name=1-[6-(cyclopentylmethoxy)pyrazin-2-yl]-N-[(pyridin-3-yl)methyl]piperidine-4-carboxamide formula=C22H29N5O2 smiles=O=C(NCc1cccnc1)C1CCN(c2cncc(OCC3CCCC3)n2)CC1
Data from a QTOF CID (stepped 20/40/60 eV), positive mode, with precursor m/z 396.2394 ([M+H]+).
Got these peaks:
MAJOR (over 30%): [124.051, 178.098, 206.093, 314.162, 396.240]
MODERATE (5 to 30%): [92.050, 109.076, 150.066]
MINOR (up to 5%): [135.093, 188.082, 288.170]
Ion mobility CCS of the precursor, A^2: 194.3
